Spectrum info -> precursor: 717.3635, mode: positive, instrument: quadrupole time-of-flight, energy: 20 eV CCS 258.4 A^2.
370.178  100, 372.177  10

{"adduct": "[2M+Na]+", "formula": "C15H29N3O4S"}
